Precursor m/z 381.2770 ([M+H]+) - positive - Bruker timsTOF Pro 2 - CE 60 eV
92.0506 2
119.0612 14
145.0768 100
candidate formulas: C22H32N6 (+2.3 ppm), C17H38FN4O2P (-5.0 ppm), C18H38ClFN4O (-5.5 ppm); 27 CHNOPSFCl formulas within 10 ppm
formula: C22H32N6
fragments: 145.0768 C9H9N2+, 119.0612 C7H7N2+
groups: tertiary amine; pyridine; piperidine; imidazole; pyrazole
smiles: CCN1CCCC(CN(C)Cc2cn3cc(C)ccc3n2)C1c1cnn(C)c1
